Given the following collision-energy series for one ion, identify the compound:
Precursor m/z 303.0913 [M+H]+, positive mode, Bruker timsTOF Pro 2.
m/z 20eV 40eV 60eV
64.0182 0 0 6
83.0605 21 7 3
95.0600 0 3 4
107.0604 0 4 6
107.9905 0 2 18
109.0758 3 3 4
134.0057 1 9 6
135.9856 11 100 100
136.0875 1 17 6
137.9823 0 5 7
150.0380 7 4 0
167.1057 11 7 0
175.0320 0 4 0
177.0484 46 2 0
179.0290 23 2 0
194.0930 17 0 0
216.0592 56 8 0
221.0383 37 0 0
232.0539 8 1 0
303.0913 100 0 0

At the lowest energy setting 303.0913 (C14H15N4O2S+) is the base peak; at the highest, 135.9856 (C6H2NOS+) is.
{"fragments": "221.0383 C10H9N2O2S+; 216.0592 C11H10N3S+; 194.0930 C9H12N3O2+; 179.0290 C8H7N2OS+; 177.0484 C9H9N2S+; 136.0875 C7H10N3+; 135.9856 C6H2NOS+; 107.9905 C5H2NS+", "formula": "C14H14N4O2S", "name": "2-[2-(1-methyl-1H-pyrazol-4-yl)morpholine-4-carbonyl]thiophene-3-carbonitrile", "smiles": "Cn1cc(C2CN(C(=O)c3sccc3C#N)CCO2)cn1"}
